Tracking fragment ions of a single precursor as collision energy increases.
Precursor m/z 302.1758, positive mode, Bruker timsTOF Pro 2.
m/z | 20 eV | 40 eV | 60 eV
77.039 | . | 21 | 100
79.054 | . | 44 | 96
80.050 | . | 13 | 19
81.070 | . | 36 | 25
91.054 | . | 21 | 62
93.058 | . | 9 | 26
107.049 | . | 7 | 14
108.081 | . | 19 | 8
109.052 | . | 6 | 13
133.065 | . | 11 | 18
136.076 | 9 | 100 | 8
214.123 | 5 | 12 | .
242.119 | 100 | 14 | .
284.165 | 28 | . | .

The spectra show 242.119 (C15H16NO2+) as the strongest signal at low energy, with 77.039 (C6H5+) taking its place at high energy.
In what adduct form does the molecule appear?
[M+H]+
Which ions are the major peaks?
284.165 C18H22NO2+, 242.119 C15H16NO2+, 214.123 C14H16NO+, 136.076 C8H10NO+, 133.065 C9H9O+, 109.052 C6H7NO+, 108.081 C7H10N+, 107.049 C7H7O+
What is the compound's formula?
C18H23NO3
What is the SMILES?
CC(O)CCc1ccc(OCc2noc3c2CCCC3)cc1
Library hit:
4-{4-[(4,5,6,7-tetrahydro-1,2-benzoxazol-3-yl)methoxy]phenyl}butan-2-ol
